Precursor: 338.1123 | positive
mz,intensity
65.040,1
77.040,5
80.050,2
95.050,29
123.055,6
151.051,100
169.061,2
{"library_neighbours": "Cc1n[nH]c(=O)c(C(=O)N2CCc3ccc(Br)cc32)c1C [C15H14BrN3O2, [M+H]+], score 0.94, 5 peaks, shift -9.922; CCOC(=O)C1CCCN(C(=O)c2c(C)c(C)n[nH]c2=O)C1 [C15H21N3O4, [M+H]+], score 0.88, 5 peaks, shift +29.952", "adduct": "[M+H]+", "candidate_formulas": "C13H24ClN3OS2 (+0.3 ppm), C14H19F3NO3P (-1.3 ppm), C16H14F3N3O2 (+3.6 ppm), C11H21ClN5O3P (-6.0 ppm), C9H11F4N9O (+8.2 ppm); 71 CHNOPSFCl formulas within 10 ppm", "formula": "C16H14F3N3O2", "fragments": "151.051 C7H7N2O2+; 123.055 C6H7N2O+", "smiles": "Fc1cc2c(c(F)c1F)CCCN2C(=O)c1c(C)c(C)n[nH]c1=O", "instrument": "Bruker timsTOF Pro 2", "collision_energy": "40 eV", "ccs": "166.9"}
